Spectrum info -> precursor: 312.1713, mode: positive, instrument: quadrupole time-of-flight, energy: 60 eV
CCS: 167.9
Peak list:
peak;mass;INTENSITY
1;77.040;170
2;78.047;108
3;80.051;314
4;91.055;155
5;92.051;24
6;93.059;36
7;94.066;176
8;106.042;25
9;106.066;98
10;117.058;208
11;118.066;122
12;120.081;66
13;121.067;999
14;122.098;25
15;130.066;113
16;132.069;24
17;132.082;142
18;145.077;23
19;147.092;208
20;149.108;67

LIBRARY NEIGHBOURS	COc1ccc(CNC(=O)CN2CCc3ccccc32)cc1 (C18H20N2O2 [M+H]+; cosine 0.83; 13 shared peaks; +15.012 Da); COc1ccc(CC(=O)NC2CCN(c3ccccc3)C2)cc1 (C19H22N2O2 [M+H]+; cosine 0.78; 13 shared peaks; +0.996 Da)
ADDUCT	[M+H]+
NEUTRAL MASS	311.1634
CANDIDATE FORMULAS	C18H21N3O2 (+2.1 ppm), C10H25N5O4S (+4.2 ppm), C13H27FNO4P (-6.9 ppm); 26 CHNOPSFCl formulas within 10 ppm
FORMULA	C18H21N3O2
PRECURSOR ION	C18H22N3O2+
FRAGMENTS	121.067 C8H9O+, 117.058 C8H7N+, 80.051 C5H6N+
DIAGNOSTIC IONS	121.067 = methoxybenzyl, 91.055 = benzyl/tropylium, 77.040 = phenyl
GROUPS	methoxy; urea; benzene ring; pyridine; pyrrolidine
SMILES	COc1ccc(CNC(=O)N2CCCC2c2cccnc2)cc1
NAME	N-[(4-methoxyphenyl)methyl]-2-(pyridin-3-yl)pyrrolidine-1-carboxamide
